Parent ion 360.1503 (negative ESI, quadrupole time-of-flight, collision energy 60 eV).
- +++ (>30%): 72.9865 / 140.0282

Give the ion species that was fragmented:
[M-H]-
Which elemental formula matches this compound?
C17H23N5O2S
Annotate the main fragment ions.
140.0282 C5H6N3S-
Structure, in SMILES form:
s1c(NC(=O)NCC(c2ccc(OC)cc2)N(C)C)nnc1C1CC1
